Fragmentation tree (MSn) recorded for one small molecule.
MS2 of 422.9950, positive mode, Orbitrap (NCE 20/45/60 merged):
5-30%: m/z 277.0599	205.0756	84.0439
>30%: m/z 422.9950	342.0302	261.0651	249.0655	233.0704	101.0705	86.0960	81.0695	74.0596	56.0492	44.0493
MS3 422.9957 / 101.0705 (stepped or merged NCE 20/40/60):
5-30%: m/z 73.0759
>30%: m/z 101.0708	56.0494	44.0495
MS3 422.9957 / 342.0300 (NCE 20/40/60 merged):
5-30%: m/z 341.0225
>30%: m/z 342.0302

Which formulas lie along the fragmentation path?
C16H11N2O8S2+, minus HO3S gives C16H10N2O5S+
1. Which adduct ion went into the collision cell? [M+H]+
2. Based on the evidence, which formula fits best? C16H10N2O8S2
3. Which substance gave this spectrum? Indigotindisulfonic acid
4. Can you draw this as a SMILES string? O=C1C(c2[nH]c3ccc(S(=O)(=O)O)cc3c2O)=Nc2ccc(S(=O)(=O)O)cc21
